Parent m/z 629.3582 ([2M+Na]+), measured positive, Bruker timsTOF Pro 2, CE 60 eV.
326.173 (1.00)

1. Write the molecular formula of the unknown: C18H25NO3
2. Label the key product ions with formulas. 326.173 C18H25NNaO3+
